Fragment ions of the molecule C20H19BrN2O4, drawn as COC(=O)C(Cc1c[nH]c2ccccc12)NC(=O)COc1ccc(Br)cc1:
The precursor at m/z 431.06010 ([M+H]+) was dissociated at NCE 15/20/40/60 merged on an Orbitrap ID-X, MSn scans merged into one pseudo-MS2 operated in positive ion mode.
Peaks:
dominant (over 30%): m/z 371.03851 [C18H16BrN2O2+]; 202.08612 [C12H12NO2+]; 170.05989 [C11H8NO+]; 160.07548 [C10H10NO+]; 158.08354 [C10H10N2+]; 144.08057 [C10H10N+]; 130.06493 [C9H8N+]; 115.05407 [C9H7+]
